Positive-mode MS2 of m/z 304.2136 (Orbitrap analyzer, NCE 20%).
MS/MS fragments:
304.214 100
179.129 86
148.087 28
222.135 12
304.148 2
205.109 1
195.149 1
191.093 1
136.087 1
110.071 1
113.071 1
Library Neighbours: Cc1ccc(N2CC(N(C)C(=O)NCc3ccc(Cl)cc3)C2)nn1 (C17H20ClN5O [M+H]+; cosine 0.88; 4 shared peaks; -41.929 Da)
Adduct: [M+H]+
Formula: C16H25N5O
Fragments: 222.135 C10H16N5O+, 179.129 C9H15N4+, 148.087 C8H10N3+
Groups: urea
Smiles: N(C)(C(=O)NC1CCCCC1)C1CN(c2ccc(C)nn2)C1
